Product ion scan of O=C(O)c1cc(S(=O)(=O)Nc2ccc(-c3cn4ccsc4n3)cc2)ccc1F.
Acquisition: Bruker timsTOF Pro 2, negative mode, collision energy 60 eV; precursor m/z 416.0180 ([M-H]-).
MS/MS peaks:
strong (>30%): 95.031 [C6H4F-]
medium (5-30%): 117.047 158.991 158.996 214.045
weak (<5%): 190.067
Collision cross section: 189.6
